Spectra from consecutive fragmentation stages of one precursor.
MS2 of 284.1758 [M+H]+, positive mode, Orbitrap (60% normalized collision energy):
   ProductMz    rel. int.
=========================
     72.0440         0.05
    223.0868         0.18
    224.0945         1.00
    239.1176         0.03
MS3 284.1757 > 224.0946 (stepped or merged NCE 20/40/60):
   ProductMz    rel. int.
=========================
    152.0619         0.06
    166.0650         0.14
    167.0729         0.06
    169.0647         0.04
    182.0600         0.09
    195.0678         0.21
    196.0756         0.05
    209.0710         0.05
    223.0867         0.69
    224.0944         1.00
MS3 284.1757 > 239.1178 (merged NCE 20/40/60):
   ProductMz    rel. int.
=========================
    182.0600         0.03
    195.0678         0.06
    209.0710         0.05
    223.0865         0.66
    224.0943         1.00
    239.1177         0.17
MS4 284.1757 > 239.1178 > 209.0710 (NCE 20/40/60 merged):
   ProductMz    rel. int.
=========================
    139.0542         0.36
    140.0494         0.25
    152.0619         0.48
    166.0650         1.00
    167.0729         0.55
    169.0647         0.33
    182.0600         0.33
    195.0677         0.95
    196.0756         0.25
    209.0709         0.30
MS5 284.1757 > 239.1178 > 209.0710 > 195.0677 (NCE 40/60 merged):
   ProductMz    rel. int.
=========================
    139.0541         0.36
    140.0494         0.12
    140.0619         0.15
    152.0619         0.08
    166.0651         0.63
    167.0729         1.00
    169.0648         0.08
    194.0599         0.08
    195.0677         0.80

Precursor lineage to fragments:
C17H22N3O+ -(C3H10N)-> C14H12N2O+
C17H22N3O+ -(C2H7N)-> C15H15N2O+ -(C2H6)-> C13H9N2O+ -(N)-> C13H9NO+
1. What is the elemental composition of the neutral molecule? C17H21N3O
2. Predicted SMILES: CN(C)C(=O)Nc1cccc(-c2ccc(N(C)C)cc2)c1
3. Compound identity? Atglistatin
